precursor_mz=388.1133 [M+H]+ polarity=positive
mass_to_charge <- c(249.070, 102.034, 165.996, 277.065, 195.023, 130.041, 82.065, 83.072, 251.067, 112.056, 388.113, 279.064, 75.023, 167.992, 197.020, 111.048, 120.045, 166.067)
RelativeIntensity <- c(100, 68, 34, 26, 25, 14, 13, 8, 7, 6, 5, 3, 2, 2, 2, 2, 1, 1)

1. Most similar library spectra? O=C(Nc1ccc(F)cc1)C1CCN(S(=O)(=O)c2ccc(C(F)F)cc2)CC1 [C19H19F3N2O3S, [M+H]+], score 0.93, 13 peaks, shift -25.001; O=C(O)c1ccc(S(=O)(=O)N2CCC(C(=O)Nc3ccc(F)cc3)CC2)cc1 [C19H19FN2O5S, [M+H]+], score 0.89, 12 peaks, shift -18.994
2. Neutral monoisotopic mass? 387.1053
3. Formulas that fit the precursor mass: C14H21F3NO6P (+0.4 ppm), C20H22NO3PS (+0.6 ppm), C19H18FN3O3S (+1.9 ppm), C10H19ClF5N5O3 (-9.4 ppm); 140 CHNOPSFCl formulas within 10 ppm
4. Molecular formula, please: C19H18FN3O3S
5. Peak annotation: 277.065 C13H13N2O3S+; 112.056 C6H7FN+; 102.034 C7H4N+; 83.072 C5H9N+; 82.065 C5H8N+
6. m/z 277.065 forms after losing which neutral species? C6H6FN
7. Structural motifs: amide; nitrile; sulfonamide; benzene ring; piperidine; aryl fluoride
8. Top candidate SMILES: c1(NC(=O)C2CCN(S(=O)(=O)c3ccc(C#N)cc3)CC2)ccc(F)cc1
9. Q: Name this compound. 1-(4-cyanobenzenesulfonyl)-N-(4-fluorophenyl)piperidine-4-carboxamide
10. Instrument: Bruker timsTOF Pro 2
11. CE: 20/40/60 eV combined
12. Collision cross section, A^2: 191.4
